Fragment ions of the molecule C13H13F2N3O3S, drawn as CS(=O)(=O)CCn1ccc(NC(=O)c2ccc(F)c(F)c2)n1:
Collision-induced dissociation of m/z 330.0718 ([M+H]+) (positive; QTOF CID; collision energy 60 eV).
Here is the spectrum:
short (below 5%): m/z 78.9848 [CH3O2S+],81.0008 [CH5O2S+]
medium (5-30%): m/z 150.0283,176.0317,177.0389,205.0452,206.0521 [C10H6F2N3+],232.0691 [C12H8F2N3+]
tall (above 30% of base peak): m/z 113.0206 [C6H3F2+],141.0156 [C7H3F2O+]
CCS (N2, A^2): 172.2
